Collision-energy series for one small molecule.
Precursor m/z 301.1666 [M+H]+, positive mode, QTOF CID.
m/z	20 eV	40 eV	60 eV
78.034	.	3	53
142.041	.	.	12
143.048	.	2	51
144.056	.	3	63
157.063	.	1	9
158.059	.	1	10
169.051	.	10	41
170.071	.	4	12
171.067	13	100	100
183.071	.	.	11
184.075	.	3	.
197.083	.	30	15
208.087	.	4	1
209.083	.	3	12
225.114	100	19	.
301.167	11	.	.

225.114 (C13H13N4+) dominates at low energy and 171.067 (C9H7N4+) at high energy.
Which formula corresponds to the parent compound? C16H20N4O2. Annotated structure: C(#N)c1c(N2CCC(OCCCO)CC2)nc2ccccn12.
